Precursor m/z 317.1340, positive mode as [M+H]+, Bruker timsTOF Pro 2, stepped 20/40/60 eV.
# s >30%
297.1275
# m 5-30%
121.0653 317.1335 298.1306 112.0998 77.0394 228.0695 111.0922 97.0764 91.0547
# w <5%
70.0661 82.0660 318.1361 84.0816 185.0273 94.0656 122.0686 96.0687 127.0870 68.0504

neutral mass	316.1257
formula	C14H21FN2O3S
precursor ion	C14H22FN2O3S+
fragments	297.1275 C14H21N2O3S+, 228.0695 C10H14NO3S+, 121.0653 C8H9O+, 112.0998 C6H12N2+, 111.0922 C6H11N2+
groups	secondary amine, sulfonamide, benzene ring
smiles	CCOc1cccc(S(=O)(=O)N2CCNCC(C)(F)C2)c1
